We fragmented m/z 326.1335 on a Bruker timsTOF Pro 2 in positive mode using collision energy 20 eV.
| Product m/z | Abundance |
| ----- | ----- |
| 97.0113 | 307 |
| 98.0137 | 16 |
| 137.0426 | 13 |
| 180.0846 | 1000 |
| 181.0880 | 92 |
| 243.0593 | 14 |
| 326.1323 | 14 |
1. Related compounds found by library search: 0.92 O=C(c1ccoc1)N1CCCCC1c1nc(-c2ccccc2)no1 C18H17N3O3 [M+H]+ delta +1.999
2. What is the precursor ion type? [M+H]+
3. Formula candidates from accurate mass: C10H21ClFN7S (+3.2 ppm), C18H19N3OS (+4.1 ppm), C17H21ClFNO2 (+5.3 ppm), C11H21F5NO2P (+9.9 ppm); 46 CHNOPSFCl formulas within 10 ppm
4. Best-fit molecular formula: C18H19N3OS
5. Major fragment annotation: 180.0846 C10H14NS+, 97.0113 C5H5S+
6. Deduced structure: CC(c1nnc(-c2ccccc2)o1)N(Cc1ccsc1)C1CC1
